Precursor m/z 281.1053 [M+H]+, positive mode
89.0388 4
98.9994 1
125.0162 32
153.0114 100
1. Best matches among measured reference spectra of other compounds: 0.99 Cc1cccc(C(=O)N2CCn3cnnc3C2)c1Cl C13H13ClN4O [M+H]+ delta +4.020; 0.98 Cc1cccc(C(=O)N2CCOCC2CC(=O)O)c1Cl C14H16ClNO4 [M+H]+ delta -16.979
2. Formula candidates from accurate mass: C14H17ClN2O2 (+0.6 ppm), C6H15F3N4O5 (-5.1 ppm), C10H10F2N8 (-5.8 ppm); 30 CHNOPSFCl formulas within 10 ppm
3. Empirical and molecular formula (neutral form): C14H17ClN2O2
4. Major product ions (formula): 153.0114 C8H6ClO+; 125.0162 C7H6Cl+; 89.0388 C7H5+
5. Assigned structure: Cc1ccc(C(=O)N2CC(C)C(C(N)=O)C2)c(Cl)c1
6. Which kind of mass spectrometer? Bruker timsTOF Pro 2
7. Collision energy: 40 eV
8. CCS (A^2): 160.8
